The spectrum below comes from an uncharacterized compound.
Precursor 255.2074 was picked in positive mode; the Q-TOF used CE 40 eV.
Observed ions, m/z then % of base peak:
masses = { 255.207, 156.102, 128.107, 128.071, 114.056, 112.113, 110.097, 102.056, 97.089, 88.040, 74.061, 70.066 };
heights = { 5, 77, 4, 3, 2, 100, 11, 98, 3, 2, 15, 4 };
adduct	[M+H]+
formula	C14H26N2O2
smiles	CC1CCN(CC2CCCN(CC(=O)O)C2)CC1
